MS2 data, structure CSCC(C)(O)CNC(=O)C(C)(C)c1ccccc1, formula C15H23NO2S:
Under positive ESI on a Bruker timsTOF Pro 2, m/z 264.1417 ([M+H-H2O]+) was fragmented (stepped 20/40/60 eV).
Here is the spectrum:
79.0542 ... 3, 91.0546 ... 60, 101.0430 ... 4, 119.0859 ... 100, 216.1383 ... 8, 264.1412 ... 7
